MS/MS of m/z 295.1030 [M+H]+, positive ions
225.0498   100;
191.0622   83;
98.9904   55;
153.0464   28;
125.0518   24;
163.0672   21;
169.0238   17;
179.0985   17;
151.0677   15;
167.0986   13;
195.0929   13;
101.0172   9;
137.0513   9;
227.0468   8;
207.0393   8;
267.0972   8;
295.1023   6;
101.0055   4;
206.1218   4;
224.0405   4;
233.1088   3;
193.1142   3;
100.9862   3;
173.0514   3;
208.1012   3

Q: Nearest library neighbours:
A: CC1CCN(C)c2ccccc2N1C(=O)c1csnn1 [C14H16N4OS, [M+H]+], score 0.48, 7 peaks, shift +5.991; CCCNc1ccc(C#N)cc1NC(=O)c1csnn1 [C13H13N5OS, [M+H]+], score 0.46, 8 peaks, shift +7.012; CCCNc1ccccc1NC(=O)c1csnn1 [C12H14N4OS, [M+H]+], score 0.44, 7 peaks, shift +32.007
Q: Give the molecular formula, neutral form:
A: C13H15FN4OS
Q: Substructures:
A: amide, aniline nitrogen, benzene ring, aryl fluoride
Q: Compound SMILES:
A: Cc1nnsc1C(=O)Nc1ccc(F)cc1NC(C)C
Q: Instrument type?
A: Bruker timsTOF Pro 2
Q: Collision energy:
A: 20 eV
Q: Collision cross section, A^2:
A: 166.3
